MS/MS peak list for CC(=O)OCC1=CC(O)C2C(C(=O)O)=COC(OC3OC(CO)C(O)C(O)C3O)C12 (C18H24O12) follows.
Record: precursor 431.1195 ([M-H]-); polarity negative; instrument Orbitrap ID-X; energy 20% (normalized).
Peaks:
59.014 552 C2H3O2-
71.014 270 C3H3O2-
89.024 470 C3H5O3-
101.024 331 C4H5O3-
113.024 183 C5H5O3-
119.035 288 C4H7O4-
165.056 645 C9H9O3-
179.056 138 C6H11O6-
225.076 194 C11H13O5-
251.055 696 C12H11O6-
269.065 176 C12H13O7-
431.117 999
